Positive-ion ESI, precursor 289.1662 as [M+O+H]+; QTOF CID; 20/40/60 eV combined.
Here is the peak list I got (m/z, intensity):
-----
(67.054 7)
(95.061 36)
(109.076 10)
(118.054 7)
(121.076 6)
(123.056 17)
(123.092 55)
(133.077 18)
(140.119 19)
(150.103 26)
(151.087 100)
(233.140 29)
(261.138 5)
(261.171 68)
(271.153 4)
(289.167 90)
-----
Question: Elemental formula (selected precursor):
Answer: C15H21N4O2+
Question: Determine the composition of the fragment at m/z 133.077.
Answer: C8H9N2+
Question: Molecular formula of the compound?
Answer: C15H20N4O
Question: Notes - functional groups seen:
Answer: amide, nitrile, pyrazole
Question: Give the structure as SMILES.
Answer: C1CC(C#N)(CC(=O)N2CCCc3c(cnn3C)C2)C1
